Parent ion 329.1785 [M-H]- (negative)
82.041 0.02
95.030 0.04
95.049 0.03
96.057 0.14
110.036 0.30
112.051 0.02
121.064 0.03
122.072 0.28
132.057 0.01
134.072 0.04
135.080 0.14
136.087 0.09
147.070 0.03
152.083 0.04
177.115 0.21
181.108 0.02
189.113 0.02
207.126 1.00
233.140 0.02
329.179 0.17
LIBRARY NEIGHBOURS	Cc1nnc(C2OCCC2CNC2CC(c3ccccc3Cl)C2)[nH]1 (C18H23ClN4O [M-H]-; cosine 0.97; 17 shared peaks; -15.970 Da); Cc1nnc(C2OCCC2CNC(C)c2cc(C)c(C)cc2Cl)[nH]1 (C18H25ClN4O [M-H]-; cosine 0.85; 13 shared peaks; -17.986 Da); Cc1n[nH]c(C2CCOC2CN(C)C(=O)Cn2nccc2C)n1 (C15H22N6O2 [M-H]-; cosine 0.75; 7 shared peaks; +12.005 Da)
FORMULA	C18H23FN4O
FRAGMENTS	207.126 C10H15N4O-, 177.115 C9H13N4-, 152.083 C7H10N3O-, 136.087 C7H10N3-, 135.080 C9H11O-, 122.072 C6H8N3-, 110.036 C4H4N3O-, 96.057 C4H6N3-
SMILES	C1(c2nnc(C)[nH]2)OCCC1CNC1CC(c2ccccc2F)C1
NAME	3-(2-fluorophenyl)-N-{[(2S,3S)-2-(5-methyl-4H-1,2,4-triazol-3-yl)oxolan-3-yl]methyl}cyclobutan-1-amine
INSTRUMENT	Bruker timsTOF Pro 2
COLLISION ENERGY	40 eV
CCS	179.1
